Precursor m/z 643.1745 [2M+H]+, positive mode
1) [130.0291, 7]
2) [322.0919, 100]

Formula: C14H10F3N5O
Precursor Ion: C28H21F6N10O2+
Groups: amide; nitrile; benzene ring; trifluoromethyl
Smiles: N#Cc1cccc(C(=O)N2CCn3c(nnc3C(F)(F)F)C2)c1
Instrument: Bruker timsTOF Pro 2
Collision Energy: 40 eV
Ccs: 219.8
